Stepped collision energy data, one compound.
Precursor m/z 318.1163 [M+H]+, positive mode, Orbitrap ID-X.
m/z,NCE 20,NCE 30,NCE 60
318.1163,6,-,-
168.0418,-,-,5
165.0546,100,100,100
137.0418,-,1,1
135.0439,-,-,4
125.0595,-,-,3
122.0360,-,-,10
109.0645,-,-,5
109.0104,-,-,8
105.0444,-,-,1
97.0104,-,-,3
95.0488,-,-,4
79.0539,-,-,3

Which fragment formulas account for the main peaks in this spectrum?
165.0546 C9H9O3+, 122.0360 C7H6O2+
Molecular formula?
C17H19NO3S
Give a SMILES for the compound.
COc1ccc(C(=O)NCC2(c3ccsc3)CC2)c(OC)c1
